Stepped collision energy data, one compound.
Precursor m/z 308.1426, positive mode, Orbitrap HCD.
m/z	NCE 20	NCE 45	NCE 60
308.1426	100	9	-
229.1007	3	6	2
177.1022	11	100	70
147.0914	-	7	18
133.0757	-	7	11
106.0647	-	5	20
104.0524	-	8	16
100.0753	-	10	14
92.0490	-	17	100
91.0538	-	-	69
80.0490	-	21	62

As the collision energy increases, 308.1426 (C15H22N3O2S+) gives way to 92.0490 (C6H6N+) as the dominant ion.
Adduct	[M+H]+
Fragments	177.1022 C10H13N2O+; 147.0914 C9H11N2+; 133.0757 C8H9N2+; 106.0647 C7H8N+; 104.0524 C4H10NS+; 100.0753 C5H10NO+; 92.0490 C6H6N+; 80.0490 C5H6N+
Formula	C15H21N3O2S
Smiles	O=C(C1CN(Cc2ccncc2)CCO1)N1CCSCC1
